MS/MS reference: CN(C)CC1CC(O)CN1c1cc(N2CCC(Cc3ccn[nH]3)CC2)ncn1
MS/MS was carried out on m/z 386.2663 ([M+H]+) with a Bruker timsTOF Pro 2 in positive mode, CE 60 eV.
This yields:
mz: [341.209, 313.203, 283.167, 259.156, 231.125, 205.109, 189.114, 177.090]
relInt: [100, 30, 22, 42, 26, 97, 32, 28]
ann: ["C18H25N6O+", null, "C15H19N6+", "C14H19N4O+", "C12H15N4O+", "C10H13N4O+", "C10H13N4+", null]
Collision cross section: 205.1
